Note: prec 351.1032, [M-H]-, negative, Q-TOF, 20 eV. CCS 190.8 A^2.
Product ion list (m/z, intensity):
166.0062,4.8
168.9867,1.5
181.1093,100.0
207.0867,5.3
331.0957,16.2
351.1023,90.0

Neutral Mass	352.1102
Precursor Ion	C16H17ClFN4O2-
Fragments	331.0957 C16H16ClN4O2-, 207.0867 C9H11N4O2-, 181.1093 C8H13N4O-, 166.0062 C8H5ClNO-
Neutral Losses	FH (hydrogen fluoride) to 331.0957
Formula	C16H18ClFN4O2
Rdbe	9
Groups	amide; benzene ring; aryl fluoride; aryl chloride
Smiles	Cc1nnc(C2OCCC2CNC(=O)Cc2cccc(Cl)c2F)[nH]1
